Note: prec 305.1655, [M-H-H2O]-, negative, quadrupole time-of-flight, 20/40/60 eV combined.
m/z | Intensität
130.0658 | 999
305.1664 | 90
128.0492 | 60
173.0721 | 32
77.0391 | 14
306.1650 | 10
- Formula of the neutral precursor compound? C20H24N2O2
- Product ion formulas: 173.0721 C10H9N2O-; 130.0658 C9H8N-; 128.0492 C9H6N-
- Elucidated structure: Cc1cc(C)cc(CCNC(=O)NC2c3ccccc3CC2O)c1
- Known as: 1-[2-(3,5-dimethylphenyl)ethyl]-3-[(1R,2S)-2-hydroxy-2,3-dihydro-1H-inden-1-yl]urea
